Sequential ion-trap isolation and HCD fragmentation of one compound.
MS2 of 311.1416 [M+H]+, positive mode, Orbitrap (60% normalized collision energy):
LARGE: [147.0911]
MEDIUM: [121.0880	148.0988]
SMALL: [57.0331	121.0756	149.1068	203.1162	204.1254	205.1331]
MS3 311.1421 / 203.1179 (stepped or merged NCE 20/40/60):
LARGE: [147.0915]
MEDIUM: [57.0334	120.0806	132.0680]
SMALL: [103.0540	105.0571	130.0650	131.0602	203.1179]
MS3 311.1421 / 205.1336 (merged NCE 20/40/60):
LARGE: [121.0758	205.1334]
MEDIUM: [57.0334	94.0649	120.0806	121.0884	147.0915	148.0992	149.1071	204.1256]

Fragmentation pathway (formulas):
C15H23N2O3S+, minus C3H8O2S gives C12H15N2O+
C15H23N2O3S+, minus C3H6O2S gives C12H17N2O+
Elemental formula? C15H22N2O3S
Connectivity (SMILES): C(C)(C)S(=O)(=O)Nc1ccc2c(c1)CCCN2C(=O)CC
